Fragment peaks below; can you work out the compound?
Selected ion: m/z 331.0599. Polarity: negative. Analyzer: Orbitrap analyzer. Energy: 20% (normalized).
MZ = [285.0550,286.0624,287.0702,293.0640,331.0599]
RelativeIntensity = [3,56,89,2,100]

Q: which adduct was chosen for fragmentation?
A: [M-H]-
Q: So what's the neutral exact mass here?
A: 332.0685
Q: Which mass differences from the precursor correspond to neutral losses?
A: CO2 (carbon dioxide) to 287.0702
Q: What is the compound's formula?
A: C20H12O5
Q: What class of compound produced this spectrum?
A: 1-benzopyrans
Q: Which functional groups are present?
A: lactone; phenol; benzene ring
Q: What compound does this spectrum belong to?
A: fluorescein
Q: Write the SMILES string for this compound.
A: O=C1OC2(c3ccc(O)cc3Oc3cc(O)ccc32)c2ccccc21
